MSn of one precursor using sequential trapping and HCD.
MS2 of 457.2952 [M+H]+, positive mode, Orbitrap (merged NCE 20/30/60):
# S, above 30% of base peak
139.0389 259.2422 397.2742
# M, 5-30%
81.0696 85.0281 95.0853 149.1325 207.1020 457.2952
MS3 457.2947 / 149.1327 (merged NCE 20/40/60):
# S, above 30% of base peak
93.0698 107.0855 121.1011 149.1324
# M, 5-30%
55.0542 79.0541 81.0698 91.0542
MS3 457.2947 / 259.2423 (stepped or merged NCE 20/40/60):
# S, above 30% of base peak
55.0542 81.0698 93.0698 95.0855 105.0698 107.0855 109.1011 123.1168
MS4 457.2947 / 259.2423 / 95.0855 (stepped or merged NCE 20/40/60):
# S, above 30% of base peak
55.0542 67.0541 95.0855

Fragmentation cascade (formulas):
C28H41O5+, minus C17H24O5 gives C11H17+
C28H41O5+, minus C9H10O5 gives C19H31+, minus C12H20 gives C7H11+
formula	C28H40O5
class	Naphthopyrans
smiles	CC(=O)OC1CCC2(C)C(CCC3(C)C4Cc5c(oc(C)cc5=O)OC4(C)CCC32)C1(C)C
name	Chevalone C
